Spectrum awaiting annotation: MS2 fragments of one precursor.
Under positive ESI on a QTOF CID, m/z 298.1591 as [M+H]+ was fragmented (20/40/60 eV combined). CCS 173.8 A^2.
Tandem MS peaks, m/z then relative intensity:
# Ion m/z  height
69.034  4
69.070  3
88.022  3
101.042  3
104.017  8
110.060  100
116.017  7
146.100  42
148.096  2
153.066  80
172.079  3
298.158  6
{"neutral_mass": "297.1511", "formula": "C14H23N3O2S", "rdbe": "5", "groups": "urea, thioether", "smiles": "Cc1nc(CNC(=O)N2CCSC(C(C)C)C2)oc1C"}
